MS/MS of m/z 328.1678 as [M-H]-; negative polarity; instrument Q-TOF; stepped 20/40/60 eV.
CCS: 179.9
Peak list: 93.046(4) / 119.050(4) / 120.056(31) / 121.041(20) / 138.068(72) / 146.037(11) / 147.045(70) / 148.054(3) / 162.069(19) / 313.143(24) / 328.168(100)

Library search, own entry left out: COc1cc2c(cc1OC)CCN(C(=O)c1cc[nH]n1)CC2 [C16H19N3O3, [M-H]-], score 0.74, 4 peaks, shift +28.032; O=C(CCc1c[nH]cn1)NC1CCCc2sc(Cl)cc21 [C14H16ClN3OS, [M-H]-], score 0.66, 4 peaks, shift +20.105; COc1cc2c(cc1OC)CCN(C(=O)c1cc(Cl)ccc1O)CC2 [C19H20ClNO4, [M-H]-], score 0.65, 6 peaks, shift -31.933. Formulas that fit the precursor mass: C18H23N3O3 (+3.4 ppm), C10H28ClN7OS (-4.2 ppm), C18H23F4N (-4.8 ppm); 34 CHNOPSFCl formulas within 10 ppm. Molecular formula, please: C18H23N3O3. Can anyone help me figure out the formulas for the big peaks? 147.045 C9H7O2-; 138.068 C6H8N3O-; 120.056 C6H6N3-. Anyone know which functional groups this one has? amide; methoxy; benzene ring; imidazole. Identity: 1-(7,8-dimethoxy-2,3,4,5-tetrahydro-1H-3-benzazepin-3-yl)-3-(1H-imidazol-4-yl)propan-1-one. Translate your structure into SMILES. COc1cc2c(cc1OC)CCN(C(=O)CCc1c[nH]cn1)CC2.
